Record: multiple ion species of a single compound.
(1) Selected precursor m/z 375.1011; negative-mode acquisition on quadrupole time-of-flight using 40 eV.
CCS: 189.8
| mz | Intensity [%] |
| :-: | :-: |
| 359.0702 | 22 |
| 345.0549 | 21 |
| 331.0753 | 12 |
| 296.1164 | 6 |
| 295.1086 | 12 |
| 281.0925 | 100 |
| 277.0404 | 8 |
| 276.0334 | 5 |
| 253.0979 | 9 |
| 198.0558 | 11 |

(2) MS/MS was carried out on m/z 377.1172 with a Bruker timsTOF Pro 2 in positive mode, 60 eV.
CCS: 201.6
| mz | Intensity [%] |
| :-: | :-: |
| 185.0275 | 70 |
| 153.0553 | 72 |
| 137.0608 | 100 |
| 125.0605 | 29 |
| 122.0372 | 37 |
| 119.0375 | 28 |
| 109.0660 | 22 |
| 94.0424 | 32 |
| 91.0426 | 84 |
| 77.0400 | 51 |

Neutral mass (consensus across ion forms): 376.1084 from 375.1011 as [M-H]-, 376.1099 from 377.1172 as [M+H]+
{"formula": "C18H20N2O5S", "fragments": "from the [M-H]- precursor, 359.0702 C17H15N2O5S-, 345.0549 C16H13N2O5S-, 331.0753 C16H15N2O4S-, 276.0334 C13H10NO4S-", "smiles": "COc1ccc(S(=O)(=O)Nc2cccc(C(=O)NC3CC3)c2)cc1OC"}
